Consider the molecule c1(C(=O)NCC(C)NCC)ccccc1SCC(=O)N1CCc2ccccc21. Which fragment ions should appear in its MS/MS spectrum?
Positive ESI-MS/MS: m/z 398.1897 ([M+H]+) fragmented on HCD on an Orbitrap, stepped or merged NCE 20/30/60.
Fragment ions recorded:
398.1897 100 C22H28N3O2S+
353.1319 43 C20H21N2O2S+
234.0586 63 C12H12NO2S+
206.0637 23 C11H12NOS+
192.0478 83 C10H10NOS+
190.0687 23 C11H12NS+
146.0599 58 C9H8NO+
137.0054 17 C7H5OS+
132.0806 69 C9H10N+
118.0649 24 C8H8N+
86.0962 35 C5H12N+
58.0650 18 C3H8N+
